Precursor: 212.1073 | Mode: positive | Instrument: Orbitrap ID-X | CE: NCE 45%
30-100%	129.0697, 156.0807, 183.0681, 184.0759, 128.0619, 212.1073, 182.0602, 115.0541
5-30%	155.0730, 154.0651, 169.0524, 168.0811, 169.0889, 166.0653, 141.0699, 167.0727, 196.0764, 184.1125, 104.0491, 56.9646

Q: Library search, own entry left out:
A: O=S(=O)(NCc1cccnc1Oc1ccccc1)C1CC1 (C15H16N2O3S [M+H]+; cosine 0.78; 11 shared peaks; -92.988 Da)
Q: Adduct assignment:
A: [M+H-H2O]+
Q: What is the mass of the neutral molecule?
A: 229.1103
Q: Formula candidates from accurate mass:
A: C6H17ClFN5O (+0.1 ppm), C14H15NO2 (+1.4 ppm), C7H15N7S (-1.6 ppm), C9H18F3NS (-2.7 ppm); 6 CHNOPSFCl formulas within 5 ppm
Q: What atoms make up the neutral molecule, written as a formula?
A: C14H15NO2
Q: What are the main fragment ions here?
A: 184.0759 C12H10NO+, 183.0681 C12H9NO+, 182.0602 C12H8NO+, 169.0524 C11H7NO+, 168.0811 C12H10N+, 156.0807 C11H10N+, 155.0730 C11H9N+, 154.0651 C11H8N+
Q: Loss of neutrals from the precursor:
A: C2H4 (ethylene) to 184.0759
Q: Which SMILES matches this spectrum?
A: CCn1cc(-c2ccccc2)c(C(=O)O)c1C
